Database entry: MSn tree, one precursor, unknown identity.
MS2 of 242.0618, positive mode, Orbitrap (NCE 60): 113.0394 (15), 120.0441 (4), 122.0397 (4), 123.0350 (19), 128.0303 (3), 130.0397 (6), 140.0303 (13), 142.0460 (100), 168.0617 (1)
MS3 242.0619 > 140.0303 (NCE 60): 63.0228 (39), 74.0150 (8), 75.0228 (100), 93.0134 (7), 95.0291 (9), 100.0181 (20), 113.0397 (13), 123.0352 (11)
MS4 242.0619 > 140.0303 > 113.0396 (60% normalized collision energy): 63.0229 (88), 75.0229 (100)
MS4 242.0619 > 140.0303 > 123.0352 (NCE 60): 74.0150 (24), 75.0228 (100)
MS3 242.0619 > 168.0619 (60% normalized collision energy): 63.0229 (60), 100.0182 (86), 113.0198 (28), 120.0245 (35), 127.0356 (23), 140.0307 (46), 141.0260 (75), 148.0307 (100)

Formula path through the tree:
C11H10F2NO3+ -(C4H6O3)-> C7H4F2N+
C11H10F2NO3+ -(C2H2O3)-> C9H8F2N+
1. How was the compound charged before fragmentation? [M+H]+
2. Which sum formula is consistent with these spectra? C11H9F2NO3
3. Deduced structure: O=C(O)C1CC(=O)N(c2c(F)cccc2F)C1
